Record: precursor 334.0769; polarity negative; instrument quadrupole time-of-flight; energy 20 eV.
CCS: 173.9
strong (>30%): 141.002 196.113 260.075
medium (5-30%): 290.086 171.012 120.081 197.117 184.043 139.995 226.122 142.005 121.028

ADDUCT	[M-H]-
FORMULA	C16H17NO5S
SMILES	COc1ccc(S(=O)(=O)N(C)c2cccc(C)c2)cc1C(=O)O
